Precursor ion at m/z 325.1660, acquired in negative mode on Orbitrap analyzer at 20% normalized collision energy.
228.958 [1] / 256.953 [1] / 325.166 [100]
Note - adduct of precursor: [M-H]-
Formula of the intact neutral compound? C18H22N4O2
